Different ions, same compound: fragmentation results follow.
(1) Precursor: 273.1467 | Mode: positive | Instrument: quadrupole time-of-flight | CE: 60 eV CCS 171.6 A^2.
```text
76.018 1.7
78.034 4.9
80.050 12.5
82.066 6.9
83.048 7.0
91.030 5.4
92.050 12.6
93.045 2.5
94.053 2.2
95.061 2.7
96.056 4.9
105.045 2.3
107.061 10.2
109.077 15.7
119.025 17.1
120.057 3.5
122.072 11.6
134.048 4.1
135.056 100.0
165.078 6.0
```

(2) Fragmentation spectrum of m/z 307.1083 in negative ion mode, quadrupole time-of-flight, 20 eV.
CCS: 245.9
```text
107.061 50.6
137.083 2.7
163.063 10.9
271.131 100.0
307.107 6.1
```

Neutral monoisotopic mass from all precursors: 272.1394 from 273.1467 as [M+H]+; 272.1389 from 307.1083 as [M+Cl]-.
1. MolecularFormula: C13H16N6O
2. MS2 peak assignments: from the [M+Cl]- precursor, 271.131 C13H15N6O-; 163.063 C7H7N4O-; 107.061 C6H7N2-
3. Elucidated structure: Cc1ccc(NC(=O)NC2CCc3ncnn3C2)cn1
